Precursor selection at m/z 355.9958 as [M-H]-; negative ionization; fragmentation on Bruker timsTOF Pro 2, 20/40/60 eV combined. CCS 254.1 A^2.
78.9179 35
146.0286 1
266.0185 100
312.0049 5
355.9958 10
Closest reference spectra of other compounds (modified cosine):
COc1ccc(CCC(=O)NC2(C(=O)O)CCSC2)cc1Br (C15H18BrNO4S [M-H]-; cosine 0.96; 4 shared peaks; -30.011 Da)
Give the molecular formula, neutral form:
C14H16BrNO3S
What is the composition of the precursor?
C14H15BrNO3S-
Fragment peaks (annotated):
312.0049 C13H15BrNOS-, 266.0185 C12H13BrNO-, 78.9179 Br-
Unsaturation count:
7
Structural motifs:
carboxylic acid; amide; thioether; benzene ring; aryl bromide
Compound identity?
3-[3-(3-bromophenyl)propanamido]thiolane-3-carboxylic acid
Structure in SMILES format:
O=C(CCc1cccc(Br)c1)NC1(C(=O)O)CCSC1
